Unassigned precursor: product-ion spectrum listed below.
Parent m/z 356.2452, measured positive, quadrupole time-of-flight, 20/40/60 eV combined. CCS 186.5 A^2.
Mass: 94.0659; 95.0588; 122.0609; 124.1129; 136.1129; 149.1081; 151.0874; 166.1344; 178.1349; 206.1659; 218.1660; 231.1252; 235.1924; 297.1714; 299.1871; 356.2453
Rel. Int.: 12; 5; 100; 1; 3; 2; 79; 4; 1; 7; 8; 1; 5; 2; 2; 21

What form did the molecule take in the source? [M+H]+. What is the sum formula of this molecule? C20H29N5O. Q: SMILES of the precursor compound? Cc1ccc(O)c(CNCC2CCCN(C3CC3)C2c2ccnn2C)n1.
